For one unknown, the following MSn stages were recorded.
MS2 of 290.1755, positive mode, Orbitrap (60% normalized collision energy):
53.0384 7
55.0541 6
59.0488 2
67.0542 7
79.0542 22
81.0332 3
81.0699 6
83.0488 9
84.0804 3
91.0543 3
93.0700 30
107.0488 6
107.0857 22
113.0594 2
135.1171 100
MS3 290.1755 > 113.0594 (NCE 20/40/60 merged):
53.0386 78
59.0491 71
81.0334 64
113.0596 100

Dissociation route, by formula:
C17H24NO3+ -(C11H15NO)-> C6H9O2+
ADDUCT: [M+H]+
FORMULA: C17H23NO3
SMILES: COCc1ccc(C(=O)NC23CC4CC(CC(C4)C2)C3)o1
